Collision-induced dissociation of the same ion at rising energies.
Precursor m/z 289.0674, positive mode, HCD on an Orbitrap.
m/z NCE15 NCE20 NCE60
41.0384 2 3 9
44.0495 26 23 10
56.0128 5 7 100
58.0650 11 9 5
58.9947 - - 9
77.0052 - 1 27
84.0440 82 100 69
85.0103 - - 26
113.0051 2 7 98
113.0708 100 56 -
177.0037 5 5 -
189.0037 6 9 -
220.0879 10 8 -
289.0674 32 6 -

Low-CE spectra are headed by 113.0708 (C5H9N2O+); high-CE spectra are headed by 56.0128 (C2H2NO+).
In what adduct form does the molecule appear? [M+H]+. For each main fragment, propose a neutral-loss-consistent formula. 113.0708 C5H9N2O+, 85.0103 C4H5S+, 84.0440 C4H6NO+, 77.0052 C2H5OS+, 58.0650 C3H8N+, 56.0128 C2H2NO+, 44.0495 C2H6N+. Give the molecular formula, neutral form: C11H16N2O3S2. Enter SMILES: CCS(=O)(=O)c1ccc(CNC(=O)N2CCC2)s1.
